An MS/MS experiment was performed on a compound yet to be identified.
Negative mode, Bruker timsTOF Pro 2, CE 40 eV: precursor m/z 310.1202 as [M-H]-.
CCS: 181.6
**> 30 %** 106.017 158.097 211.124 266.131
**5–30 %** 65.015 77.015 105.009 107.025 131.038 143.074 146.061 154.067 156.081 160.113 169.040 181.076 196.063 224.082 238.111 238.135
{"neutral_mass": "311.1270", "precursor_ion": "C17H16N3O3-", "fragments": "266.131 C16H16N3O-, 158.097 C11H12N-, 106.017 C5H2N2O-", "neutral_losses": "CO2 (carbon dioxide) to 266.131", "formula": "C17H17N3O3", "rdbe": "11", "groups": "carboxylic acid, amide, benzene ring", "smiles": "CC1CCCN(C(=O)c2cnc(C(=O)O)cn2)c2ccccc21"}
